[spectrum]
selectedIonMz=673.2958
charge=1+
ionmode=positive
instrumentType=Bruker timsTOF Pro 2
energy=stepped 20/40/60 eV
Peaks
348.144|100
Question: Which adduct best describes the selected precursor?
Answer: [2M+Na]+
Question: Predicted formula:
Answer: C17H19N5O2
